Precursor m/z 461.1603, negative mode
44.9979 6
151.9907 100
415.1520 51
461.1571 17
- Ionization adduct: [M+HCOO]-
- Candidate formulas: C14H25ClN10OS (-0.3 ppm), C16H22F2N6O5 (+0.3 ppm), C21H25ClN4O3 (+1.4 ppm), C13H23F3N6O6 (-2.5 ppm), C15H26F2N2O9 (+3.5 ppm); 78 CHNOPSFCl formulas within 5 ppm
- What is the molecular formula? C21H25ClN4O3
- So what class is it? Phenol ethers
- Can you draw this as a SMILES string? CC1(C)C(NC(=O)c2cnn(CCO)c2)C(C)(C)C1Oc1ccc(C#N)c(Cl)c1
- Identify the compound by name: Androgen receptor antagonist 1
- Instrument: Orbitrap ID-X
- Which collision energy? NCE 15%
